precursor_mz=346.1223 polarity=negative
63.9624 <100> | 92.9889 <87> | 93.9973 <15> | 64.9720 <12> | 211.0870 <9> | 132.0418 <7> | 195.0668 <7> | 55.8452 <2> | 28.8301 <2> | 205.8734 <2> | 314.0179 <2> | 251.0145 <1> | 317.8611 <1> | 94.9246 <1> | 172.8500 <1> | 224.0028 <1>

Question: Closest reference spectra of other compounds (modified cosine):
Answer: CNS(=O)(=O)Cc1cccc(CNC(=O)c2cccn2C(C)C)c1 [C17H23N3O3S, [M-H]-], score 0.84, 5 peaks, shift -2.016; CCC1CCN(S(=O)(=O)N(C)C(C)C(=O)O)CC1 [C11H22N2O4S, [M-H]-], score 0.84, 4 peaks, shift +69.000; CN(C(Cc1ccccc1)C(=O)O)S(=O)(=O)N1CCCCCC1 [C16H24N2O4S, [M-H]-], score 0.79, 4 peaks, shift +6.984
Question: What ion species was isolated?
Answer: [M-H]-
Question: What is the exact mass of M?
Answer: 347.1304
Question: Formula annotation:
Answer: C17H21N3O3S
Question: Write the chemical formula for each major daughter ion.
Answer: 93.9973 CH4NO2S-, 92.9889 CH3NO2S-, 63.9624 O2S-
Question: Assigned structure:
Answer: O=C(NCc1cccc(CS(=O)(=O)NC)c1)c1cccn1C1CC1
Question: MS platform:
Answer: Bruker timsTOF Pro 2
Question: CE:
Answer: 60 eV
Question: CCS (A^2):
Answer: 177.2
